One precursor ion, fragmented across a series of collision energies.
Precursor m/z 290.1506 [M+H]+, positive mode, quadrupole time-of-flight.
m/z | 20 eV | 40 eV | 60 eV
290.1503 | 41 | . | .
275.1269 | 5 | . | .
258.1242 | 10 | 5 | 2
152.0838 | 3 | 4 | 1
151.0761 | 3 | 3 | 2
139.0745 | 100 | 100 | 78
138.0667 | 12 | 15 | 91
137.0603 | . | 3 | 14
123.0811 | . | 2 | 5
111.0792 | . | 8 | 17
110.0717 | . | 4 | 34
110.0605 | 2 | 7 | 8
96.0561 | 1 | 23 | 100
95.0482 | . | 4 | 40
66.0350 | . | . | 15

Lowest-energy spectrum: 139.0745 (C8H11O2+) on top. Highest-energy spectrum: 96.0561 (C4H6N3+) on top.
Determine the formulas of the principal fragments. 258.1242 C14H16N3O2+; 139.0745 C8H11O2+; 138.0667 C6H8N3O+; 137.0603 C8H9O2+; 111.0792 C7H11O+; 110.0717 C5H8N3+; 96.0561 C4H6N3+. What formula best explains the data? C15H19N3O3. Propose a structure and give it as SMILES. COc1cc(C)c(OCc2nnc3n2CCOC3)c(C)c1.
